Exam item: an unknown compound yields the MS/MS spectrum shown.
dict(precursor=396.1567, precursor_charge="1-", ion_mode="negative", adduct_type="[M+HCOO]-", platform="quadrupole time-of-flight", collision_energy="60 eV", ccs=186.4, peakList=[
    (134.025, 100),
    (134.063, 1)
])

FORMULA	C20H21N3O3
SMILES	CC1c2ccccc2CCN1C(=O)NCCn1c(=O)oc2ccccc21
